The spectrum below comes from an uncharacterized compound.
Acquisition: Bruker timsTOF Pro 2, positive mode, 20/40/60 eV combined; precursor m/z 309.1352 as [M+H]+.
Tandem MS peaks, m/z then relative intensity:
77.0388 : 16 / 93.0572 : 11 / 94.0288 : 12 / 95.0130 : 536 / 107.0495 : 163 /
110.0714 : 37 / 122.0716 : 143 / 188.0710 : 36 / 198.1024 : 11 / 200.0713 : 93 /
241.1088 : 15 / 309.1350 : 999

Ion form [M+H]+; neutral M computed as 309.1352 - 1.0073 = 308.1279.
37 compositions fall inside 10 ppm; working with C17H16N4O2 (+1.9 ppm; RDBE 12).
Main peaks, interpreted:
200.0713 C12H10NO2+, loss of C5H7N3
188.0710 C11H10NO2+, loss of C6H7N3
122.0716 C6H8N3+, loss of C11H9NO2
110.0714 C5H8N3+, loss of C12H9NO2
95.0130 C5H3O2+, loss of C12H14N4
It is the C17H16N4O2 compound drawn as O=C(Nc1ccc(Cc2nnc3n2CCC3)cc1)c1ccco1.
